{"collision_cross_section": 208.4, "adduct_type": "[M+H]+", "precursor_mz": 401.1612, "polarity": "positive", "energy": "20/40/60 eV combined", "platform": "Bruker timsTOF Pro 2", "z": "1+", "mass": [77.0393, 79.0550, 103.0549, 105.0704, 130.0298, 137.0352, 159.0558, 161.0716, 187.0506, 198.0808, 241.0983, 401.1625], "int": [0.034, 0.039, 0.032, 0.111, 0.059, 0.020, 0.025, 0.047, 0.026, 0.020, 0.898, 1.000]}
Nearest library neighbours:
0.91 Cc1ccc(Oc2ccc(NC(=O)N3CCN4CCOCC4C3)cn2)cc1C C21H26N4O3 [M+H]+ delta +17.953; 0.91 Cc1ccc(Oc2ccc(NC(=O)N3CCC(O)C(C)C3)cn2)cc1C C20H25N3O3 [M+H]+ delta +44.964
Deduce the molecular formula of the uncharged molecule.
C23H20N4O3
What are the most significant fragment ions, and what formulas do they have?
241.0983 C14H13N2O2+; 161.0716 C9H9N2O+; 130.0298 C8H4NO+; 105.0704 C8H9+; 103.0549 C8H7+; 79.0550 C6H7+; 77.0393 C6H5+
To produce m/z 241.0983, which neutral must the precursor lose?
C9H8N2O
Translate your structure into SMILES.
Cc1ccc(Oc2ccc(NC(=O)c3nn(C)c(=O)c4ccccc34)cn2)cc1C
